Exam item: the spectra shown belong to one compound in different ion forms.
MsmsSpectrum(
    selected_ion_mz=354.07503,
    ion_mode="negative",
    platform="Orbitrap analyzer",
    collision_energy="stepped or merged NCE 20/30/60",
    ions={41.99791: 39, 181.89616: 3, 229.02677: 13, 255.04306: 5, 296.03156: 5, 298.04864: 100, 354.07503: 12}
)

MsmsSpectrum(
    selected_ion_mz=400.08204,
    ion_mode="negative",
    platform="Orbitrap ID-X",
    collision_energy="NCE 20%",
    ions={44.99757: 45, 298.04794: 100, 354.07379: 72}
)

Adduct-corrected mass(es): 355.0823 from 354.07503 as [M-H]-; 355.0838 from 400.08204 as [M+HCOO]-.
Question: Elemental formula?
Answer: C17H14ClN5O2
Question: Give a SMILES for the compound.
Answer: c1cn(CCCO)c(=O)c2cnc3nc(-c4ccc(Cl)cc4)nn3c12
Question: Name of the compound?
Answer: 2-(4-chlorophenyl)-7-(3-hydroxypropyl)pyrido[3,4-e][1,2,4]triazolo[1,5-a]pyrimidin-6(7H)-one
